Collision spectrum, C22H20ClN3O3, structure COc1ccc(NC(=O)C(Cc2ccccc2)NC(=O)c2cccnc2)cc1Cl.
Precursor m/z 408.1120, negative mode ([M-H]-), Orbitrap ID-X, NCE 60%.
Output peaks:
above 30% of base peak:
41.998 [CNO-], 140.997, 167.984 [C7H3ClNO2-]
5-30%:
121.040 [C6H5N2O-], 132.032 [C7H4N2O-], 196.003, 270.031, 271.039
